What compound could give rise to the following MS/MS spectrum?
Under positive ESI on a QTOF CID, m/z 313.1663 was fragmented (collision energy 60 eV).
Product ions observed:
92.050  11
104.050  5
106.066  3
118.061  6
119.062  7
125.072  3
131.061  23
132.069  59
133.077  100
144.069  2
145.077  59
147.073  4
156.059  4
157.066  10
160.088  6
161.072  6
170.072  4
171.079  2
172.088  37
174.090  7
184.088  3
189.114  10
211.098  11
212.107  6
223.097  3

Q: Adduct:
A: [M+H]+
Q: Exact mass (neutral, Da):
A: 312.1586
Q: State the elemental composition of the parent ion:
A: C17H21N4O2+
Q: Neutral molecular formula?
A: C17H20N4O2
Q: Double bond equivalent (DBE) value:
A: 10
Q: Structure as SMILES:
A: c1cccc2c1N(Cc1noc(C3CC3)n1)CC(C)C(=O)N2C
